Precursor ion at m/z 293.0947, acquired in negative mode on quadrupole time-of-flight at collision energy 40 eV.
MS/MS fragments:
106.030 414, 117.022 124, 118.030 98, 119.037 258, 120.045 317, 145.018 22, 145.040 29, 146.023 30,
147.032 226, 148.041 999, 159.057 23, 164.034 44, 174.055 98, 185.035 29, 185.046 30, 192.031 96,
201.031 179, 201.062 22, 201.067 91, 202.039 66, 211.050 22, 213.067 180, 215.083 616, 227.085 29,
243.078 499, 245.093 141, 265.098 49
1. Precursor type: [M-H]-
2. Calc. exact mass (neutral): 294.1016
3. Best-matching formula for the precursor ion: C14H14FN2O4-
4. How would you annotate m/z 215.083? C12H11N2O2-
5. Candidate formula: C14H15FN2O4
6. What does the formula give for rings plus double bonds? 8
7. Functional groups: amide; lactam; alcohol; benzene ring; pyrrolidine
8. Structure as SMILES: O=C1COc2ccc(C(=O)N3CC(F)CC3CO)cc2N1
9. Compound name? 6-[(2S,4S)-4-fluoro-2-(hydroxymethyl)pyrrolidine-1-carbonyl]-3,4-dihydro-2H-1,4-benzoxazin-3-one
